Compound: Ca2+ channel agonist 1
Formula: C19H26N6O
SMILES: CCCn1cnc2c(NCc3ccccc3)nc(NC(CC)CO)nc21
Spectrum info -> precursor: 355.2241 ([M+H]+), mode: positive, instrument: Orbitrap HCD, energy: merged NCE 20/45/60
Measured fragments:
{"mzs": [91.0542,150.0651,163.0730,164.0808,191.1043,192.1121,205.1200,217.1202,231.1359,233.1515,241.1202,283.1673,355.2238], "intensities": [999,88,33,22,46,82,31,26,23,321,42,130,659]}
